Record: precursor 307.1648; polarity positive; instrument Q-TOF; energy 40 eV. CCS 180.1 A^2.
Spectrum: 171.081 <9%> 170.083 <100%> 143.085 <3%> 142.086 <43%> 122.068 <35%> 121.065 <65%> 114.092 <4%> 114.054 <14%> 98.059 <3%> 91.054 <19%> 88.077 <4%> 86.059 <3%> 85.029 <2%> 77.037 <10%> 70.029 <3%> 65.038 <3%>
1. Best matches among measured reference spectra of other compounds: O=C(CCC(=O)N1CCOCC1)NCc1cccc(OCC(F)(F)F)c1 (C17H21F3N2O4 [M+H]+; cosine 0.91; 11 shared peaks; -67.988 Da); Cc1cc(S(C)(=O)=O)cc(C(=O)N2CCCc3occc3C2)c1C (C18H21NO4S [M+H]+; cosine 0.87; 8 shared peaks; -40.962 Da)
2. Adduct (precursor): [M+H]+
3. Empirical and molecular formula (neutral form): C16H22N2O4
4. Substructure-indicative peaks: 91.054 = benzyl/tropylium, 77.037 = phenyl
5. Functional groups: amide, methoxy, benzene ring, morpholine
6. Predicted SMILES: COc1cccc(CNC(=O)CCC(=O)N2CCOCC2)c1
